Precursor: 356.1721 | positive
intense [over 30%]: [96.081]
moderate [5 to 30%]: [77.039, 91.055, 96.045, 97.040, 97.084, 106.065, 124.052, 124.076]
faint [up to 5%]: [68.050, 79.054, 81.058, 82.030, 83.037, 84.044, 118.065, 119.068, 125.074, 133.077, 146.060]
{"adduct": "[M+H]+", "formula": "C18H21N5O3", "fragments": "124.076 C7H10NO+, 96.081 C6H10N+, 96.045 C5H6NO+, 91.055 C7H7+, 77.039 C6H5+", "smiles": "Cc1ccc(N2N=C(C(=O)NC3CC(=O)N(C4CC4)C3)NCC2=O)cc1", "instrument": "Bruker timsTOF Pro 2", "collision_energy": "60 eV", "ccs": "197.5"}
